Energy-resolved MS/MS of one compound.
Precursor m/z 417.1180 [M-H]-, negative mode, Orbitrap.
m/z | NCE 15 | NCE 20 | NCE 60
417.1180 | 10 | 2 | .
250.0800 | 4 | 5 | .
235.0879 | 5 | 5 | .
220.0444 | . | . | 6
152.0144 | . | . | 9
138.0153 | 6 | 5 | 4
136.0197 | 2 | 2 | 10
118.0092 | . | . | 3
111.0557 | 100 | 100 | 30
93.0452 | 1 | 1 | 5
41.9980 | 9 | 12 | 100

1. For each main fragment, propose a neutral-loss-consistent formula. 41.9980 CNO-
2. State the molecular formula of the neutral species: C20H17F3N4O3
3. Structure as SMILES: COc1ccc(NC(=O)N2CCCC2c2nc(-c3ccc(F)cc3F)no2)cc1F
